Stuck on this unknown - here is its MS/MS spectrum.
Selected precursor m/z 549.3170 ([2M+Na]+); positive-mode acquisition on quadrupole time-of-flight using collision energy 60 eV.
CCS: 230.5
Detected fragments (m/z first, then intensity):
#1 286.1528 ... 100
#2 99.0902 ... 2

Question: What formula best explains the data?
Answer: C14H21N3O2
Question: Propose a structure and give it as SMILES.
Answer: O=C(NCC1CCC2(CCCCC2)O1)c1cc[nH]n1
